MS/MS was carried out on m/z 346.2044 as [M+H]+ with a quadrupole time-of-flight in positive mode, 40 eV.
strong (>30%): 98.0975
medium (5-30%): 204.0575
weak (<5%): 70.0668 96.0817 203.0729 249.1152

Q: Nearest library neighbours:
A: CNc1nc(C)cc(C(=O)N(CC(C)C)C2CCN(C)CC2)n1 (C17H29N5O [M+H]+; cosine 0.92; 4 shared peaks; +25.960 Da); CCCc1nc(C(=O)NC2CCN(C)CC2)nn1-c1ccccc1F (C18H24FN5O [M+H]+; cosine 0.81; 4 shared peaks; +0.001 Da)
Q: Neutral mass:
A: 345.1965
Q: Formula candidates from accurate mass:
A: C20H28ClN3 (-0.2 ppm), C18H24FN5O (+1.8 ppm), C13H24F5N5 (+5.6 ppm), C17H28FNO5 (+5.7 ppm); 27 CHNOPSFCl formulas within 10 ppm
Q: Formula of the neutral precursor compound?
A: C18H24FN5O
Q: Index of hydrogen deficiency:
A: 9
Q: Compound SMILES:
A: CCN(C(=O)c1nc(C)n(-c2ccc(F)cc2)n1)C1CCN(C)CC1
